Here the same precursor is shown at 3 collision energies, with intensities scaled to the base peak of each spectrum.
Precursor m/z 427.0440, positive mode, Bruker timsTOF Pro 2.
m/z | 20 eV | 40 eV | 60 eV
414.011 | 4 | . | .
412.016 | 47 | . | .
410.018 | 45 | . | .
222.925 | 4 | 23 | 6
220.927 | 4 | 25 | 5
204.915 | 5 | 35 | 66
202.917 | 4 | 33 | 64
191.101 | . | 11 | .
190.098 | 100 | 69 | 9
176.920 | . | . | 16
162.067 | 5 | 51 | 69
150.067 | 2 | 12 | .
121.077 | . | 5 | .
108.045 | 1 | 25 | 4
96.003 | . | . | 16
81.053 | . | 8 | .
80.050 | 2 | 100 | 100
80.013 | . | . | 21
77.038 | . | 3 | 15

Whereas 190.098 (C10H12N3O+) is the most intense fragment under gentle conditions, 80.050 (C5H6N+) prevails under harsh ones.
- How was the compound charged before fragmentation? [M+NH4]+
- Assign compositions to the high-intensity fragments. 410.018 C16H17BrN3O3S+, 220.927 C6H6BrO2S+, 202.917 C6H4BrOS+, 190.098 C10H12N3O+, 162.067 C8H8N3O+, 150.067 C7H8N3O+, 108.045 C6H6NO+, 96.003 C5H4S+
- Suggest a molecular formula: C16H16BrN3O3S
- Elucidated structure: CC(C)(c1noc(C2(C#N)CCC2)n1)S(=O)(=O)c1ccc(Br)cc1
